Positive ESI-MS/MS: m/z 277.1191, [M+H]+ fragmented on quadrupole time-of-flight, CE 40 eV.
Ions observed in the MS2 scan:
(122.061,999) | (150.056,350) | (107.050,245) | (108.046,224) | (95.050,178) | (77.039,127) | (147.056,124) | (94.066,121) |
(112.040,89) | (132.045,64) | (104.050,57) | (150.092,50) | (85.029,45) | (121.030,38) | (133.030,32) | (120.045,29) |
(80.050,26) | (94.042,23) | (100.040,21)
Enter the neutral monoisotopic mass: 276.1110. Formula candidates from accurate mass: C14H16N2O4 (+3.0 ppm), C12H21O5P (-3.0 ppm), C13H21ClO4 (-3.7 ppm), C9H16F4N2O3 (+7.7 ppm); 25 CHNOPSFCl formulas within 10 ppm. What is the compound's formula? C14H16N2O4. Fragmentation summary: 150.056 C8H8NO2+; 122.061 C7H8NO+; 112.040 C5H6NO2+; 108.046 C6H6NO+; 107.050 C7H7O+; 95.050 C6H7O+; 94.066 C6H8N+; 77.039 C6H5+. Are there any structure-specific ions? 77.039 = phenyl. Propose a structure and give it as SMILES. CCOc1ccc(NC(=O)COc2cc(C)on2)cc1.
